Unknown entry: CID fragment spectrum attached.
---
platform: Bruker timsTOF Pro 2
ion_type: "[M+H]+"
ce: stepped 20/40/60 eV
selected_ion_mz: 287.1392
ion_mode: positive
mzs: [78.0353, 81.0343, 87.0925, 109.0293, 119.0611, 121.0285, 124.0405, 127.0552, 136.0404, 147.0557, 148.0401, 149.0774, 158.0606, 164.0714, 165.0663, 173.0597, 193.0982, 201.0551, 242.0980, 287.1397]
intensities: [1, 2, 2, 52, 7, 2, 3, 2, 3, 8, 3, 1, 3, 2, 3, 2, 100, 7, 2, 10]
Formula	C16H18N2O3
Groups	amide, primary amine, benzene ring, pyrrolidine, furan
Smiles	NC1CCN(C(=O)c2occc2COc2ccccc2)C1
